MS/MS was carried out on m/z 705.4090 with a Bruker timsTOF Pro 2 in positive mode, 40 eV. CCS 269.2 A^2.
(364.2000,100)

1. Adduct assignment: [2M+Na]+
2. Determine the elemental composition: C20H27N3O2
